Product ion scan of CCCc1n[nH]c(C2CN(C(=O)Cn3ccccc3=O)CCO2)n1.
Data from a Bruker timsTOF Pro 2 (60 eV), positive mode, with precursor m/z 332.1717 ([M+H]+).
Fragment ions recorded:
+++ (over 30%): 80.050 [C5H6N+]	108.045 [C6H6NO+] | ++ (5 to 30%): 78.034 [C5H4N+]	136.040 [C7H6NO2+] | + (up to 5%): 126.103 [C6H12N3+]	154.098 [C7H12N3O+]
